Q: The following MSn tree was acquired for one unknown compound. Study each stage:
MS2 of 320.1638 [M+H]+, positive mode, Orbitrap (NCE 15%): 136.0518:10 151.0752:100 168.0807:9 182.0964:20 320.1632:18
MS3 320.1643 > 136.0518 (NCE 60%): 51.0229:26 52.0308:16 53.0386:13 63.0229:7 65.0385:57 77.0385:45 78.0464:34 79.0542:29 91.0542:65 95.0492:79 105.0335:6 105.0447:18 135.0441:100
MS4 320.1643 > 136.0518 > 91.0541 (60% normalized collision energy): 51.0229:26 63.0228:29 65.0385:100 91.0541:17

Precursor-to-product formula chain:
C21H22NO2+ -(C13H14N)-> C8H8O2+ -(CHO2)-> C7H7+
Suggest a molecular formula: C21H21NO2
What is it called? N-(2,3-dimethoxybenzyl)-1,2-dihydroacenaphthylen-5-amine
SMILES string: COc1cccc(CNc2ccc3c4c(cccc24)CC3)c1OC
